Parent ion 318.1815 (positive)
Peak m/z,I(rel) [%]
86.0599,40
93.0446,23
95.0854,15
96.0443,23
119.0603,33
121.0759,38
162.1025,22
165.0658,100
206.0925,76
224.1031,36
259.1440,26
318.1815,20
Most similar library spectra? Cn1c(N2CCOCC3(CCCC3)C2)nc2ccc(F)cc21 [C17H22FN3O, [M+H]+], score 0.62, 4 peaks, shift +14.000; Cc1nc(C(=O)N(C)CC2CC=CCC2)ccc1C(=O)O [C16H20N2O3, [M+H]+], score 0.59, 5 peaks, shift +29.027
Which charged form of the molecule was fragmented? [M+H]+
Neutral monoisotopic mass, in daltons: 317.1739
Formula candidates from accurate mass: C9H25ClFN7O2 (0.0 ppm), C17H23N3O3 (+0.9 ppm), C12H26F3N3OS (-2.0 ppm), C15H28NO4P (-4.3 ppm), C12H23F4N3O2 (+5.0 ppm); 14 CHNOPSFCl formulas within 5 ppm
Molecular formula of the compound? C17H23N3O3
Structure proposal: C1CN(C(C)=O)C2(CCCCC2)CN1c1cccc(C(=O)O)n1
Which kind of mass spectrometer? Orbitrap ID-X, MSn scans merged into one pseudo-MS2
Which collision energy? NCE 20/30/40/60 merged
